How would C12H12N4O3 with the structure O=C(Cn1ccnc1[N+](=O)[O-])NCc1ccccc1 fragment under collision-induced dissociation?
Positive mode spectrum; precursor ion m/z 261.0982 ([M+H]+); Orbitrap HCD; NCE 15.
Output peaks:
<p m="69.0444" h="9"/> [C3H5N2+] <p m="91.0538" h="100"/> [C7H7+] <p m="95.0488" h="5"/> <p m="106.0647" h="4"/> [C7H8N+] <p m="107.0487" h="19"/> <p m="119.0726" h="3"/> [C8H9N+] <p m="147.0675" h="8"/> <p m="148.0753" h="28"/> [C9H10NO+] <p m="214.0972" h="7"/> [C12H12N3O+] <p m="215.1051" h="9"/> [C12H13N3O+] <p m="261.0976" h="70"/> [C12H13N4O3+]
